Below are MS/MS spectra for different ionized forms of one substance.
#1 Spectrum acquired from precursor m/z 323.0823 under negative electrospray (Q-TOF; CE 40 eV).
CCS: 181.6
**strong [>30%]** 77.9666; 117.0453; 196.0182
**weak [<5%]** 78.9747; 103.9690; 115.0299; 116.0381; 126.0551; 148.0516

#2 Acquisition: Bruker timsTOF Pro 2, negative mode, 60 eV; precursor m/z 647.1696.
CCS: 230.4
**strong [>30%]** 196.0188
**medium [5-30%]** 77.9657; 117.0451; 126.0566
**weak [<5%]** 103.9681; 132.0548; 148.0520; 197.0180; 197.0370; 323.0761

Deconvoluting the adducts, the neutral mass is 324.0896 from 323.0823 as [M-H]-, 324.0884 from 647.1696 as [2M-H]-.
FORMULA: C13H16N4O4S
FRAGMENTS: from the [2M-H]- precursor, 196.0188 C7H6N3O2S-, 132.0548 C7H6N3-, 126.0566 C6H8NO2-, 117.0451 C7H5N2-, 77.9657 NO2S-
SMILES: NS(=O)(=O)c1nc(C(=O)NCC(O)C2CC2)n2ccccc12
NAME: N-(2-cyclopropyl-2-hydroxyethyl)-1-sulfamoylimidazo[1,5-a]pyridine-3-carboxamide
